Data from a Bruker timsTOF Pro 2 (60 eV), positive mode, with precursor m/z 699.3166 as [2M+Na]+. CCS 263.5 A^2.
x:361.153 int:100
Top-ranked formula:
C20H22N2O3
Which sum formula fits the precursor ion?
C40H44N4NaO6+
Main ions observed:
361.153 C20H22N2NaO3+
